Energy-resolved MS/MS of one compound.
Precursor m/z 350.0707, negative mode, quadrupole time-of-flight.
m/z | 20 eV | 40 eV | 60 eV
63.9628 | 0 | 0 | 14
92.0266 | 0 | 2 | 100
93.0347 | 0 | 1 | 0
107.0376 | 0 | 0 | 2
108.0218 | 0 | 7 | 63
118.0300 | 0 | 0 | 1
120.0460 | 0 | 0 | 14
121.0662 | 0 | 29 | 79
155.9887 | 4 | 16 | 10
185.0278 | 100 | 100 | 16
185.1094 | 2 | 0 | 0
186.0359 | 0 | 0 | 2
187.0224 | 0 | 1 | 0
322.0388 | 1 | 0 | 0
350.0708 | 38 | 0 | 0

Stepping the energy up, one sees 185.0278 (C8H9O3S-) lose its lead to 92.0266 (C6H4O-).
Name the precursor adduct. [M-H]-. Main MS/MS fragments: 185.0278 C8H9O3S-, 155.9887 C6H4O3S-, 121.0662 C8H9O-, 120.0460 C7H6NO-, 92.0266 C6H4O-, 63.9628 O2S-. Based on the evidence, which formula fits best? C16H17NO6S. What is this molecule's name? 2-[4-(4-ethoxybenzenesulfonamido)phenoxy]acetic acid. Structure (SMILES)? CCOc1ccc(S(=O)(=O)Nc2ccc(OCC(=O)O)cc2)cc1.
